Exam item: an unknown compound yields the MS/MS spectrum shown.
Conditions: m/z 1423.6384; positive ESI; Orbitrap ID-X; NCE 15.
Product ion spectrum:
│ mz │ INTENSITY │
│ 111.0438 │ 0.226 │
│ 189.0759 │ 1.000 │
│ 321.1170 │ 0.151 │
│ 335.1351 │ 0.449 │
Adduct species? [M+H]+
From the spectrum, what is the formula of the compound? C66H102O33
Canonical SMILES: CC1OC(OC2C(OC(=O)C34CCC(C)(C)CC3C3=CCC5C6(C)CCC(OC7OC(C(=O)O)C(O)C(O)C7OC7OC(CO)C(O)C(O)C7O)C(C)(C=O)C6CCC5(C)C3(C)CC4O)OC(C)C(OC(C)=O)C2OC2OC(CO)C(O)C2O)C(O)C(O)C1OC1OCC(O)C(O)C1O
